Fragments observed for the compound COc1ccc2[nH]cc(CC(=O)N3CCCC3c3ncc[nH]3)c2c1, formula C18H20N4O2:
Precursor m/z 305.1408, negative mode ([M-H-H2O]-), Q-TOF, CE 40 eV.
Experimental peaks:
over 30%:
95.062 / 209.072 / 221.110
5 to 30%:
183.092
up to 5%:
78.035 / 79.029 / 93.046 / 104.051 / 305.142
Ion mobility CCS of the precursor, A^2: 184.7
